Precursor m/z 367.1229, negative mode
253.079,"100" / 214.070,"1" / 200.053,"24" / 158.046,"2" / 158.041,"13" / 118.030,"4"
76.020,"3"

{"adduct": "[M-H]-", "neutral_mass": "368.1296", "formula": "C16H18F2N4O4", "rdbe": "9", "smiles": "C(Oc1ccc(C(=O)NC2(c3nc(C)no3)CCOCC2)cn1)C(F)F", "instrument": "Bruker timsTOF Pro 2", "collision_energy": "40 eV", "ccs": "190.2"}
